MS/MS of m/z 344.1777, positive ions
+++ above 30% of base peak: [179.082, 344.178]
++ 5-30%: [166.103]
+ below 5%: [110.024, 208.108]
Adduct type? [M+H]+. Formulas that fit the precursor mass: C21H26ClNO (+0.4 ppm), C16H23F2N3O3 (-0.9 ppm), C19H22FN3O2 (+2.4 ppm), C12H19F2N9O (+6.9 ppm); 44 CHNOPSFCl formulas within 10 ppm. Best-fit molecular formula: C19H22FN3O2. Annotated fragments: 179.082 C9H11N2O2+; 166.103 C10H13FN+. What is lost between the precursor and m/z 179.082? C10H12FN. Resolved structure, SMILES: c1(F)ccc(C2CCN(C(=O)c3c(C)nc(C(C)C)[nH]c3=O)C2)cc1. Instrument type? Bruker timsTOF Pro 2. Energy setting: 20 eV. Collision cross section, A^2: 186.4.
